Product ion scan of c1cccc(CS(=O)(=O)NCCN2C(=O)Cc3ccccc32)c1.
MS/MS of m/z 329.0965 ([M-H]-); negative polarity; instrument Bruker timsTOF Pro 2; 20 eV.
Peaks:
**Abundant (above 30% of base peak)** 175.0880 [C10H11N2O-] / 329.0962 [C17H17N2O3S-]
**Less abundant (5-30%)** 132.0458 [C8H6NO-] / 170.0286 [C7H8NO2S-] / 265.1339
**Low abundance (below 5%)** 264.1272
CCS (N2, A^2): 168.0
